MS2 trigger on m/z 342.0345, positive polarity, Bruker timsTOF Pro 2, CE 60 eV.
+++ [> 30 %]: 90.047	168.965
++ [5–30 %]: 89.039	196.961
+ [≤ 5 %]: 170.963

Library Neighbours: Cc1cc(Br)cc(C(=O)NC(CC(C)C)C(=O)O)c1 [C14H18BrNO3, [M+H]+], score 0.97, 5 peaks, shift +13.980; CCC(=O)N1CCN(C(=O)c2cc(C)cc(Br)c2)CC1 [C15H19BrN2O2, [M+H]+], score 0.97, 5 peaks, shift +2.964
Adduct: [M+H]+
Neutral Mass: 341.0263
Formula: C14H16BrNO4
Fragments: 196.961 C8H6BrO+; 168.965 C7H6Br+; 90.047 C7H6+; 89.039 C7H5+
Rdbe: 7
Groups: carboxylic acid, amide, benzene ring, morpholine, aryl bromide
Smiles: Cc1ccc(Br)cc1C(=O)N1CCOC(CC(=O)O)C1
Name: 2-[4-(5-bromo-2-methylbenzoyl)morpholin-2-yl]acetic acid
